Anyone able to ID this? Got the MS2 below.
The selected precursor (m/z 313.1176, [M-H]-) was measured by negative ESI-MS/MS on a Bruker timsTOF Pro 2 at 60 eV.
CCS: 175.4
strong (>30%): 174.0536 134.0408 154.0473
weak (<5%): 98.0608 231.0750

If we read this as [M-H]-, the neutral should be 313.1176 + 1.0073 = 314.1249 Da.
48 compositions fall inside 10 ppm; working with C15H17F3N2O2 (+2.1 ppm; RDBE 7).
Peak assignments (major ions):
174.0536 C8H7F3N-, loss of C7H9NO2
154.0473 C8H6F2N-, loss of C7H10FNO2
134.0408 C8H5FN-, loss of C7H11F2NO2
Here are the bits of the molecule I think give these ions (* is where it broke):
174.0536 *Nc1cccc(CC(F)(F)F)c1
Confirmed: O=C(CN1CCCCC1=O)Nc1cccc(CC(F)(F)F)c1 (C15H17F3N2O2).
